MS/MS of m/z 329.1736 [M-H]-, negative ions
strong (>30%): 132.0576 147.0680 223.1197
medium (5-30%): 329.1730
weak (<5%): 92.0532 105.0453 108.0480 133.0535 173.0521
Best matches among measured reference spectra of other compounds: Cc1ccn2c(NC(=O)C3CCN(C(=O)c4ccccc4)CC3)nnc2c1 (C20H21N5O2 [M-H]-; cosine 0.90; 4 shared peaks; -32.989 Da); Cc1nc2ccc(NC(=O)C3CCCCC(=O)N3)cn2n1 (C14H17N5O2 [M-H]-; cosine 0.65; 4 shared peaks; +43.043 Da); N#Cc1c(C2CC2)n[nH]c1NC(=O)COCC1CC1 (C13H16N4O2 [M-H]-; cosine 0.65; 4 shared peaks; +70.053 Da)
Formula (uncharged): C16H22N6O2
Fragment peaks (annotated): 147.0680 C7H7N4-, 132.0576 C7H6N3-
Top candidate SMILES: Cc1ccn2c(NC(=O)C3CCN(C(=O)N(C)C)CC3)nnc2c1
Identify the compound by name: N1,N1-dimethyl-N4-{7-methyl-[1,2,4]triazolo[4,3-a]pyridin-3-yl}piperidine-1,4-dicarboxamide
Instrument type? Bruker timsTOF Pro 2
Which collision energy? 40 eV
Collision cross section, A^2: 189.6
